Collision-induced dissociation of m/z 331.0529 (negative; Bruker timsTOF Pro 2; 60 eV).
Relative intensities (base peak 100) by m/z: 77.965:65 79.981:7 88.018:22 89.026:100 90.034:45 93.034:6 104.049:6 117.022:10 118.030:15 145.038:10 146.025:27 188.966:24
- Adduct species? [M-H]-
- What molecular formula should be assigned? C13H17ClN2O4S
- Connectivity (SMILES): CN(CC1CCCO1)C(=O)c1ccc(S(N)(=O)=O)cc1Cl
